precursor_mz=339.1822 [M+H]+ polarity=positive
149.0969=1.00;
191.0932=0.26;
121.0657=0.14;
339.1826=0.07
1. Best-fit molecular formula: C19H22N4O2
2. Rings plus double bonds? 11
3. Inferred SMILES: CCN(C(=O)c1cn2cccnc2n1)C(C)Cc1ccc(OC)cc1
4. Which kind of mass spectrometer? Bruker timsTOF Pro 2
5. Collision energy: 20 eV
6. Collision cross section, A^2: 176.8
